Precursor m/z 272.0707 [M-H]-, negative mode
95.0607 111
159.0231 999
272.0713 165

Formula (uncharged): C10H15N3O4S. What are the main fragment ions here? 159.0231 C5H7N2O2S-; 95.0607 C5H7N2-. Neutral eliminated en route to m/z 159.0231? C5H7NO2. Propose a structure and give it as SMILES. Cc1c(S(=O)(=O)N2CCCC2C(=O)O)cnn1C. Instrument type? Bruker timsTOF Pro 2. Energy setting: 20 eV. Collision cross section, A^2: 176.5.
